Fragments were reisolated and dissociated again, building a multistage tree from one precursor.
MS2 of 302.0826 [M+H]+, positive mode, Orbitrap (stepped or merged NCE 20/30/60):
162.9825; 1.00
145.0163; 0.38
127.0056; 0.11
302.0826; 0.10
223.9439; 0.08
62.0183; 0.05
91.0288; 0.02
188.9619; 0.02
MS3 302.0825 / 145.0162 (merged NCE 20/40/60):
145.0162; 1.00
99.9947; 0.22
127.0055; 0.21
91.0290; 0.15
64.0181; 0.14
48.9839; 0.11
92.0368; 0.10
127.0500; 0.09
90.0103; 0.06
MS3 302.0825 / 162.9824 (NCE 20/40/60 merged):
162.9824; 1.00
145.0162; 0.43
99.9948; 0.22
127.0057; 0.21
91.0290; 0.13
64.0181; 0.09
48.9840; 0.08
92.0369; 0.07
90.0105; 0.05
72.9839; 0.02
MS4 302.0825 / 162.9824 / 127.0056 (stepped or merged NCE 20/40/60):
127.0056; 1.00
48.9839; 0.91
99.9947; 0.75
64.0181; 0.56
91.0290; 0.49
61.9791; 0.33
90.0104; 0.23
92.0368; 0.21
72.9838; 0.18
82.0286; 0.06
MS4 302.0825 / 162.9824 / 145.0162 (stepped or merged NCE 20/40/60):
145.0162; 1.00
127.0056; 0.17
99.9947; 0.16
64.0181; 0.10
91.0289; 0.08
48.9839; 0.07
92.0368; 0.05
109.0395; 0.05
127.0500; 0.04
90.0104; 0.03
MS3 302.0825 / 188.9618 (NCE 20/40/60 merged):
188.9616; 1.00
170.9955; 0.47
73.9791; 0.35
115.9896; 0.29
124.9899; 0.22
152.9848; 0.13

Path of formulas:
C13H18Cl2N3O+, minus C8H13NO gives C5H5Cl2N2+, minus ClH gives C5H4ClN2+
C13H18Cl2N3O+, minus C7H15N gives C6H3Cl2N2O+
formula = C13H17Cl2N3O
smiles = O=C(Nc1cc(Cl)nc(Cl)c1)NC1CCCCCC1
